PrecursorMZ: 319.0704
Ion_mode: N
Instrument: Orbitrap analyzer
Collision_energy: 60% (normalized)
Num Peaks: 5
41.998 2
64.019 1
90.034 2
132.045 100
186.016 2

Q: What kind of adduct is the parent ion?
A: [M-H]-
Q: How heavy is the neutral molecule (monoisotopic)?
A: 320.0773
Q: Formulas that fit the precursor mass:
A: C16H11F3N2O2 (+1.3 ppm), C10H17Cl2F3N4 (-1.7 ppm), C19H10F2N2O (+4.9 ppm); 44 CHNOPSFCl formulas within 5 ppm
Q: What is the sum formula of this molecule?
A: C16H11F3N2O2
Q: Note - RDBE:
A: 11
Q: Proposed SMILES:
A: Cc1ccc2oc(C(=O)Nc3ccc(C(F)(F)F)cc3)cc2n1
